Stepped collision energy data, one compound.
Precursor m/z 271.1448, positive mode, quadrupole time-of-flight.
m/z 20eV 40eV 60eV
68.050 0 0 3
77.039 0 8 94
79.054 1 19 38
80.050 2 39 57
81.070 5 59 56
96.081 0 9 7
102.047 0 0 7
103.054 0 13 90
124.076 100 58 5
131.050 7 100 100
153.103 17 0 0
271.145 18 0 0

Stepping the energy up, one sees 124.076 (C7H10NO+) lose its lead to 131.050 (C9H7O+).
- The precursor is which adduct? [M+H]+
- Fragment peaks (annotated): 153.103 C8H13N2O+, 131.050 C9H7O+, 124.076 C7H10NO+, 103.054 C8H7+, 81.070 C6H9+, 80.050 C5H6N+, 79.054 C6H7+, 77.039 C6H5+
- Top-ranked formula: C16H18N2O2
- Give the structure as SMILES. O=C(NCc1coc2ccccc12)N1CC2CCC1C2
